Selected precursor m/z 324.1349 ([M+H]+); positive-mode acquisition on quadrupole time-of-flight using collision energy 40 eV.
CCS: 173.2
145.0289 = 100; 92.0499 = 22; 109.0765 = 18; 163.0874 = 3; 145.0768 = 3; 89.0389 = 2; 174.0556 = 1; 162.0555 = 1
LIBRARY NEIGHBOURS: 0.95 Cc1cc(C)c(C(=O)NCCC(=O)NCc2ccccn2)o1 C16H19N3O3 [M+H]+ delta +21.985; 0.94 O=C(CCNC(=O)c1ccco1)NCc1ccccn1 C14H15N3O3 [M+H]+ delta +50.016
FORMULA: C18H17N3O3
FRAGMENTS: 145.0289 C9H5O2+; 109.0765 C6H9N2+; 92.0499 C6H6N+
RDBE: 12
NAME: 3-[(1-benzofuran-3-yl)formamido]-N-[(pyridin-2-yl)methyl]propanamide
SMILES: O=C(CCNC(=O)c1coc2ccccc12)NCc1ccccn1
